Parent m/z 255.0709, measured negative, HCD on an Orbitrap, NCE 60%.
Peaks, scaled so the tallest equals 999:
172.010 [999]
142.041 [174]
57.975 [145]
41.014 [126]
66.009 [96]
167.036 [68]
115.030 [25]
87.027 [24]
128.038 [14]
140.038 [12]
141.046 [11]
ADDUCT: [M-H]-
FORMULA: C13H12N4S
GROUPS: thioether, benzene ring, indole
SMILES: C=C(C)CSc1nnc2c(n1)[nH]c1ccccc12
NAME: Rbin-1
